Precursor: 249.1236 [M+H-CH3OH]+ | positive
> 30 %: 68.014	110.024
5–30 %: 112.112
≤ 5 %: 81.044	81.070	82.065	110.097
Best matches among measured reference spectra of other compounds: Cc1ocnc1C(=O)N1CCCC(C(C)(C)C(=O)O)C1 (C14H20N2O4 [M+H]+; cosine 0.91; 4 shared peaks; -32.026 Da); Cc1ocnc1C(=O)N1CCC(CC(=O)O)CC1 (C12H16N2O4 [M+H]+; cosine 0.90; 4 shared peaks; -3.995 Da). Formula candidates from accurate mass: C14H20N2O4 (+0.8 ppm), C12H22F2N2OS (+1.6 ppm), C14H20F4O (-8.9 ppm); 18 CHNOPSFCl formulas within 10 ppm. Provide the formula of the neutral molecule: C14H20N2O4. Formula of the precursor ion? C13H17N2O3+. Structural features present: ester; amide; methoxy. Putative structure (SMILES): COC(=O)C1(N(C)C(=O)c2ncoc2C)CCCCC1. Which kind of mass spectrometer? Bruker timsTOF Pro 2. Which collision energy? 60 eV. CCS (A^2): 150.8.
